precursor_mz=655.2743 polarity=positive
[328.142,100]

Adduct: [2M+H]+
Neutral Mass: 327.1331
Formula: C16H17N5O3
Fragments: 328.142 C16H18N5O3+
Rdbe: 11
Instrument: Bruker timsTOF Pro 2
Collision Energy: 40 eV
Ccs: 235.1
